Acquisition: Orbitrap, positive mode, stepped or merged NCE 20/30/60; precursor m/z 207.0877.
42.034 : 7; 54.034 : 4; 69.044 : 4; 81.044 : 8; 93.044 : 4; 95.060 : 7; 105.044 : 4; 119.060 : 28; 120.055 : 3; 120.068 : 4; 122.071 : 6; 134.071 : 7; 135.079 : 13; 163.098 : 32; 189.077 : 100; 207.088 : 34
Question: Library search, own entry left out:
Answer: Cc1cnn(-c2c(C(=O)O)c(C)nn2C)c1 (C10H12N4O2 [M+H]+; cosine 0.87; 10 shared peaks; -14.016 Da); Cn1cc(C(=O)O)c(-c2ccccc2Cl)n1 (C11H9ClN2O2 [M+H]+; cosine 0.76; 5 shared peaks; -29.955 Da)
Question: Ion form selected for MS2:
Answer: [M+H]+
Question: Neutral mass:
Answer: 206.0804
Question: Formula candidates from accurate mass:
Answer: C9H10N4O2 (+0.2 ppm), C9H18OS2 (+2.5 ppm)
Question: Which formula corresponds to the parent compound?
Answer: C9H10N4O2
Question: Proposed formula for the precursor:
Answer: C9H11N4O2+
Question: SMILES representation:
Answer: Cn1nc(C)c(C(=O)O)c1-n1cccn1
